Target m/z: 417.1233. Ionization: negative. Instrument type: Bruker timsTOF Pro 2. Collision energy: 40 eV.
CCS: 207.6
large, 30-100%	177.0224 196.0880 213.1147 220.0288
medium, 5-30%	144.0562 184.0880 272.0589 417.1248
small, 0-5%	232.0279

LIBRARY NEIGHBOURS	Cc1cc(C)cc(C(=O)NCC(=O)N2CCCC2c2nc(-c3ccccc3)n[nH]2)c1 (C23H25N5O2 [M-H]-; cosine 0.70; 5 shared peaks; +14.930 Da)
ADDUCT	[M-H]-
FORMULA	C22H19ClN6O
FRAGMENTS	272.0589 C14H11ClN3O-; 232.0279 C11H7ClN3O-; 220.0288 C10H7ClN3O-; 213.1147 C12H13N4-; 196.0880 C12H10N3-; 184.0880 C11H10N3-; 177.0224 C9H6ClN2-; 144.0562 C8H6N3-
SMILES	C1CC(c2nc(-c3ccccc3)n[nH]2)N(C(=O)c2cc(-c3ccccc3Cl)[nH]n2)C1
NAME	5-{1-[5-(2-chlorophenyl)-1H-pyrazole-3-carbonyl]pyrrolidin-2-yl}-3-phenyl-1H-1,2,4-triazole
